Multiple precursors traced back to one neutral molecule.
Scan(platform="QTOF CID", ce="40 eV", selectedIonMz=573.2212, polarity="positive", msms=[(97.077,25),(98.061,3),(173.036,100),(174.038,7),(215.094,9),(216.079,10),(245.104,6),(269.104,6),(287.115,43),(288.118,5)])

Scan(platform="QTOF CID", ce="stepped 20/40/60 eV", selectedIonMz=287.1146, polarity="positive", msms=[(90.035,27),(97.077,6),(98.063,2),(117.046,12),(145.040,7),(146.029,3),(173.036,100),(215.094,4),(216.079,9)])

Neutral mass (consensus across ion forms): 286.1070 from 573.2212 as [2M+H]+, 286.1073 from 287.1146 as [M+H]+
Q: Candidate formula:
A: C14H14N4O3
Q: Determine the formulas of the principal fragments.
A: from the [2M+H]+ precursor, 287.115 C14H15N4O3+; 269.104 C14H13N4O2+; 215.094 C11H11N4O+; 173.036 C9H5N2O2+; 97.077 C5H9N2+
Q: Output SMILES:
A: O=C1CCN(C(=O)c2ccc(-c3ncon3)cc2)CCN1
Q: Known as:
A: 1-[4-(1,2,4-oxadiazol-3-yl)benzoyl]-1,4-diazepan-5-one
